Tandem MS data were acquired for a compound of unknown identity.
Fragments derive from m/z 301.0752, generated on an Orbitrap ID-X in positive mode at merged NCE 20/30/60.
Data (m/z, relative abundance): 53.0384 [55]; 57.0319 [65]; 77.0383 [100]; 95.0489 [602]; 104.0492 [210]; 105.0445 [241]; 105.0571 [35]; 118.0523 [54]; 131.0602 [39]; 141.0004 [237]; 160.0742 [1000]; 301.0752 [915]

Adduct [M+H]+ -> M = 301.0752 - 1.0073 = 300.0679 Da
Formula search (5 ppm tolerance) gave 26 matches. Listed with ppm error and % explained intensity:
C14H12N4O2S -0.6 ppm, 100%
C11H10F2N4O4 +3.0 ppm, 91%
C9H12F4N4OS +3.8 ppm, 90%
C7H15ClFN6O2P +4.2 ppm, 74%
C11H13FN4O3S -4.4 ppm, 100%
Rather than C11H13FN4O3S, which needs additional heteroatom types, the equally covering C14H12N4O2S is selected (-0.6 ppm, RDBE 11).
Here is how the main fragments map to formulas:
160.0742 C8H8N4+, loss of C6H5O2S
141.0004 C6H5O2S+, loss of C8H8N4
77.0383 C6H5+, loss of C8H8N4O2S; phenyl
Q: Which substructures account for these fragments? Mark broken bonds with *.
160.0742 *n1nc(-c2ccccc2)nc1N
141.0004 *S(=O)(=O)c1ccccc1
These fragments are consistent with 3-phenyl-1-(phenylsulfonyl)-1H-1,2,4-triazol-5-amine, C14H12N4O2S (Nc1nc(-c2ccccc2)nn1S(=O)(=O)c1ccccc1).
